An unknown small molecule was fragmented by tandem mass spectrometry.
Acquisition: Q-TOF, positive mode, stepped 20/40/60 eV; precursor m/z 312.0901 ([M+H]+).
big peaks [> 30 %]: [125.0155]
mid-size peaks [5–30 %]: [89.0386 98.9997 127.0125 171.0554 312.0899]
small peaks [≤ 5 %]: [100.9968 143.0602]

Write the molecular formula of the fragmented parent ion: C17H15ClN3O+. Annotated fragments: 171.0554 C10H7N2O+, 125.0155 C7H6Cl+, 89.0386 C7H5+. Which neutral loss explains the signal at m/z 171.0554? C7H8ClN. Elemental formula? C17H14ClN3O. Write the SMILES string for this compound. c1ccnn1-c1cccc(C(=O)NCc2ccc(Cl)cc2)c1.
